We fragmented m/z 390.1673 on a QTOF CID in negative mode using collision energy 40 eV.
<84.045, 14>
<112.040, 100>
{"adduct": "[M+HCOO]-", "candidate_formulas": "C18H23N3O4 (+0.7 ppm), C15H27ClF3NO2 (+2.5 ppm), C9H28N7O3PS (-6.1 ppm), C14H19N9O2 (+8.5 ppm); 48 CHNOPSFCl formulas within 10 ppm", "formula": "C18H23N3O4", "fragments": "112.040 C5H6NO2-; 84.045 C4H6NO-", "groups": "amide; lactam; benzene ring", "smiles": "CNC(=O)C1CC(=O)N(C2CN(C(=O)COc3ccc(C)cc3)C2)C1"}
